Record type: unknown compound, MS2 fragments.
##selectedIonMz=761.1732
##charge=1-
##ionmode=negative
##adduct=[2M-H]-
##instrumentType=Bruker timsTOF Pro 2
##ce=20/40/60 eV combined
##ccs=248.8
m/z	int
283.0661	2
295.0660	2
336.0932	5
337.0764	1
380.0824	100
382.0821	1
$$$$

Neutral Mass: 381.0896
Precursor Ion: C36H29N10O6S2-
Formula: C18H15N5O3S
Rdbe: 14
Groups: amide, benzene ring, thiophene, pyrazole
Smiles: O=C(NCCc1nc(=O)o[nH]1)c1cn(-c2ccccc2)nc1-c1cccs1
